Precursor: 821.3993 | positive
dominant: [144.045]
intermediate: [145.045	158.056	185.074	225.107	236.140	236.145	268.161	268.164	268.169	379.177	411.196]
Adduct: [2M+H]+
Neutral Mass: 410.1954
Formula: C22H26N4O4
Smiles: COC1(c2nc(C3CCOCC3)no2)CCN(C(=O)c2cc3ccccc3[nH]2)CC1
Instrument: Bruker timsTOF Pro 2
Collision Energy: 60 eV
Ccs: 287.7
